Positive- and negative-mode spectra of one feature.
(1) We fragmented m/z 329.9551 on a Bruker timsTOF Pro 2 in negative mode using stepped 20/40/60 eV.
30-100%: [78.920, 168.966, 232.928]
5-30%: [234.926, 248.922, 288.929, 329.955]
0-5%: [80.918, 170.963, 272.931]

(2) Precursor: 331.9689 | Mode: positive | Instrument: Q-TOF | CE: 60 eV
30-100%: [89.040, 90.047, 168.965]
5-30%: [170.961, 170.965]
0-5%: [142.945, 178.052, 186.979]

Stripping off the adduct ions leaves 330.9624 from 329.9551 as [M-H]-, 330.9616 from 331.9689 as [M+H]+.
Which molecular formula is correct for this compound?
C10H10BrN3O3S
Peak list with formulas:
from the [M-H]- precursor, 232.928 C7H6BrO2S-; 168.966 C7H6Br-; 78.920 Br-
Resolved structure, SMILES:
Cc1cc(Br)ccc1S(=O)(=O)Nc1nonc1C
